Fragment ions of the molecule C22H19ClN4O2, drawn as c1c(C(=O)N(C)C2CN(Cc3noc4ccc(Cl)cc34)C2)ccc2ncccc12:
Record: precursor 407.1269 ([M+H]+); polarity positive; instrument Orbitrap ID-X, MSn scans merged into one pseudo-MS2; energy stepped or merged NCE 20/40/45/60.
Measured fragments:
#Mass,Rel. Int.,Ion
128.0493,11,C9H6N+
156.0442,14,C10H6NO+
207.0790,13,C13H9N3+
211.0866,5,C13H11N2O+
222.1025,39,C14H12N3+
225.1022,8,C14H13N2O+
254.1286,100,C15H16N3O+
407.1265,21,C22H20ClN4O2+
